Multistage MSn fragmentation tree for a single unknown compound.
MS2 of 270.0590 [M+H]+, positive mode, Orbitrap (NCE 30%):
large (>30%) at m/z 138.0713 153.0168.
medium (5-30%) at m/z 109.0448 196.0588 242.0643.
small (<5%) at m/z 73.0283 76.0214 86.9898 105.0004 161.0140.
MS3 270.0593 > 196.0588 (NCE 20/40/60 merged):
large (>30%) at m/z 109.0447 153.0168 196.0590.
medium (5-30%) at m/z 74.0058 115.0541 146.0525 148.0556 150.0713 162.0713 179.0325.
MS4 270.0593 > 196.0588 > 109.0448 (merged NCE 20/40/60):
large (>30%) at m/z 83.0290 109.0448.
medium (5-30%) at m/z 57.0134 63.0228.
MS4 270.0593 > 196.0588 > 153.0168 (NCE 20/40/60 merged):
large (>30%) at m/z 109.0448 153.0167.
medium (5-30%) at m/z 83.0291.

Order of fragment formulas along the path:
C12H13FNO3S+ -(C2H2O3)-> C10H11FNS+ -(C3H5NS)-> C7H6F+
C12H13FNO3S+ -(C2H2O3)-> C10H11FNS+ -(C2H5N)-> C8H6FS+
Elemental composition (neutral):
C12H12FNO3S
Molecule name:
6-(4-fluorobenzyl)-5-oxothiomorpholine-3-carboxylic acid
Propose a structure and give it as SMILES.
O=C(O)C1CSC(Cc2ccc(F)cc2)C(=O)N1
